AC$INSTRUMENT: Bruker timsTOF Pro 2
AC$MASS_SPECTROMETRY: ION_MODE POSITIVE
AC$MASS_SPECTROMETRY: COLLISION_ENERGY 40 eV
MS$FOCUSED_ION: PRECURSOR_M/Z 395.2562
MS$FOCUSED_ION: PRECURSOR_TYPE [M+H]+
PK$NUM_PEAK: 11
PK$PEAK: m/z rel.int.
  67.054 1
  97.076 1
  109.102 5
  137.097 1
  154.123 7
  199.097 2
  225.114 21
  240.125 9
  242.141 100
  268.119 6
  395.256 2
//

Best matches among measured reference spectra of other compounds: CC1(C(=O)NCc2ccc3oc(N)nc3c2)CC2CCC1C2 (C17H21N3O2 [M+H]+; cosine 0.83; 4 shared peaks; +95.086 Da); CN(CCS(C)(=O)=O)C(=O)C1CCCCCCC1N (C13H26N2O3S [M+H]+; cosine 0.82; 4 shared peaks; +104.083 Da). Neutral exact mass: 394.2481. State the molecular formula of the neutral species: C22H30N6O. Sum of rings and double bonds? 11. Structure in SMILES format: NC1CCCCCCC1C(=O)N1CCC(c2nccc(-c3cncnc3)n2)CC1.
